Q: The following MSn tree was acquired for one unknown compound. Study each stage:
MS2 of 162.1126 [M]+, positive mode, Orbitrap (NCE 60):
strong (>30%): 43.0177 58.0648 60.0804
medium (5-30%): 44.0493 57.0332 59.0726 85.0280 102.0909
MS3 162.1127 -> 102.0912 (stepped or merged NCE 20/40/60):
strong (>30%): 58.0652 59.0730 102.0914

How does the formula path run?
C7H16NO3+ -(C2H4O2)-> C5H12NO+
- What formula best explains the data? C7H16NO3+
- Deduced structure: C[N+](C)(C)CC(O)CC(=O)O
- Substance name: L-carnitine
- Occurs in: Homo sapiens, Caenorhabditis elegans
